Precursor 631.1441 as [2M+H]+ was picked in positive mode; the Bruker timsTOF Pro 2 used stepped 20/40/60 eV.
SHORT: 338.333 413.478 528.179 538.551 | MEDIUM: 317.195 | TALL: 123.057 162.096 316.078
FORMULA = C15H13N3O3S
FRAGMENTS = 123.057 C6H7N2O+
SMILES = Cc1c(C(=O)Nc2ccc3sc(C(=O)O)cc3c2)cnn1C
